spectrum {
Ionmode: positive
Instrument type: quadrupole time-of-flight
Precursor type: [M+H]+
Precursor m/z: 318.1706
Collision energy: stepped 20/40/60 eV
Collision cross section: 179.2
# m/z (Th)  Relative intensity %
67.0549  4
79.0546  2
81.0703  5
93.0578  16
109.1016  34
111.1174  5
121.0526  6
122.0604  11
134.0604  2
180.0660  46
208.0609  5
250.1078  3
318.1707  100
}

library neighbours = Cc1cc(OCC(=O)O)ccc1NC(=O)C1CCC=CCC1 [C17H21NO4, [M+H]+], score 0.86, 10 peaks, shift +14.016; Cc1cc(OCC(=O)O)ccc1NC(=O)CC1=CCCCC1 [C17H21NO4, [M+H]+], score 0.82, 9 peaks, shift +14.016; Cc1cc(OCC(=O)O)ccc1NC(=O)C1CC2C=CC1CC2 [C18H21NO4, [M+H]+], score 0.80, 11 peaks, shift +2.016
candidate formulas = C15H24FNO5 (-1.7 ppm), C18H23NO4 (+1.9 ppm), C8H21F2N7O4 (+3.2 ppm), C19H24FNS (+6.2 ppm); 26 CHNOPSFCl formulas within 10 ppm
formula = C18H23NO4
fragments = 180.0660 C9H10NO3+; 122.0604 C7H8NO+; 121.0526 C7H7NO+; 109.1016 C8H13+; 93.0578 C6H7N+
smiles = CC1=CCC(C)(C(=O)Nc2ccc(OCC(=O)O)cc2C)CC1
name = 2-[4-(1,4-dimethylcyclohex-3-ene-1-amido)-3-methylphenoxy]acetic acid
